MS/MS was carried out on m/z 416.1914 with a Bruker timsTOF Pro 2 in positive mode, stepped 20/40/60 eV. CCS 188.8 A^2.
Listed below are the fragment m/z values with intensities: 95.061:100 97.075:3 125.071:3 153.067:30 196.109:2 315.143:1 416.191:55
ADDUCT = [M+H]+
NEUTRAL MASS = 415.1831
CANDIDATE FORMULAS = C18H24F3N5O3 (+2.4 ppm), C24H25N5S (+2.5 ppm), C20H30FNO5S (+3.0 ppm), C14H31FN5O4PS (+5.5 ppm), C18H36Cl2NO3P (+7.6 ppm); 104 CHNOPSFCl formulas within 10 ppm
FORMULA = C18H24F3N5O3
PRECURSOR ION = C18H25F3N5O3+
SMILES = Cc1nn(CC(F)(F)F)c(C)c1C1COCCN1C(=O)COCc1nccn1C
